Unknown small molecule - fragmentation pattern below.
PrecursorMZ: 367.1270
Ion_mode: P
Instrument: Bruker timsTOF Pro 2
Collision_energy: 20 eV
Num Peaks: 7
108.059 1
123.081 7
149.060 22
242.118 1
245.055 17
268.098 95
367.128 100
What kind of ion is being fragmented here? [M+H]+. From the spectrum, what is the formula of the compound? C18H17F3N2O3. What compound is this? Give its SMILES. COc1cc(C(=O)Nc2cccc(C(=O)NCC(F)(F)F)c2)ccc1C. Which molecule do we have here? 3-methoxy-4-methyl-N-{3-[(2,2,2-trifluoroethyl)carbamoyl]phenyl}benzamide.
